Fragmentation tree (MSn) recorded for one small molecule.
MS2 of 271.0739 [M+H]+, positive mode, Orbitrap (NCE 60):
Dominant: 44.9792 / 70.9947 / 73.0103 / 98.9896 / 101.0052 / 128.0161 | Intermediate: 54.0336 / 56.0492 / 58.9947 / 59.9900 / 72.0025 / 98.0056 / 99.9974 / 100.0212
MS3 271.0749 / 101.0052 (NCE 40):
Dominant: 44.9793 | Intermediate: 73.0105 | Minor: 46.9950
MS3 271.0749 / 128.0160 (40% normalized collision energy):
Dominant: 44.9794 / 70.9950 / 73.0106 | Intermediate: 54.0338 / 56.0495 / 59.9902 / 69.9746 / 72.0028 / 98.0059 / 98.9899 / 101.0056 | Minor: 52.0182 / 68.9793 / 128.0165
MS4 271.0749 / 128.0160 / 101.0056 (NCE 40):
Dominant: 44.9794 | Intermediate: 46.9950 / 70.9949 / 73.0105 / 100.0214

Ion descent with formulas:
C11H15N2O4S+, minus C6H9NO3 gives C5H6NOS+, minus CHN gives C4H5OS+
FORMULA: C11H14N2O4S
SMILES: COc1nscc1CN(C)C(=O)C1(C(=O)O)CC1
